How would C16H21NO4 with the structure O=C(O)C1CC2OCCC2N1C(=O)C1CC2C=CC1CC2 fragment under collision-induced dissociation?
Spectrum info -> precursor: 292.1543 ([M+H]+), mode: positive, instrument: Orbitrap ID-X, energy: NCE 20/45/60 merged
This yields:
79.0539 100; 107.0853 67; 292.1544 63; 158.0811 23; 112.0754 22; 94.0648 10; 135.0803 8; 95.0488 5; 156.0653 3; 91.0539 2
